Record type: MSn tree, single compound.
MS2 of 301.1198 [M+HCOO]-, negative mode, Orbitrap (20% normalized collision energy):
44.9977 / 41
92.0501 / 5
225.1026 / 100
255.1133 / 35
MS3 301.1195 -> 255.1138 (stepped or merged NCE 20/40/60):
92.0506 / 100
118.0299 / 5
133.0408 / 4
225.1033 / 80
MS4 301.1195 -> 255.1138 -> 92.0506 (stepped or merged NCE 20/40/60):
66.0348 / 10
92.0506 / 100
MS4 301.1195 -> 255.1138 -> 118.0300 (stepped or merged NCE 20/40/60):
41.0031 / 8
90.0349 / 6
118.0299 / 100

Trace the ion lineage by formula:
C16H17N2O4- -(CH2O2)-> C15H15N2O2- -(C9H9NO2)-> C6H6N-
C16H17N2O4- -(CH2O2)-> C15H15N2O2- -(C8H11NO)-> C7H4NO-
Q: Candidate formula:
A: C15H16N2O2
Q: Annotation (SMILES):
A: O=C(Cc1cccnc1)NC(CO)c1ccccc1
